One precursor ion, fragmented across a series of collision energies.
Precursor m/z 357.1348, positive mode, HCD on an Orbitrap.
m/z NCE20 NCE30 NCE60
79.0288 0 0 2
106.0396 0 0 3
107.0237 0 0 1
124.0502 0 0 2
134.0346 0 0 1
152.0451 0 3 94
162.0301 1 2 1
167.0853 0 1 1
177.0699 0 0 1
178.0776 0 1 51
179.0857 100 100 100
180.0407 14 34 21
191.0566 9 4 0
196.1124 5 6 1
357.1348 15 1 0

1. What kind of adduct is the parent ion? [M+H]+
2. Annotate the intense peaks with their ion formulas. 179.0857 C14H11+, 178.0776 C14H10+
3. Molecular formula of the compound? C21H16N4O2
4. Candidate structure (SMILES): O=C(c1ccc2[nH]c(=O)[nH]c2n1)N1Cc2ccccc2-c2ccccc2C1
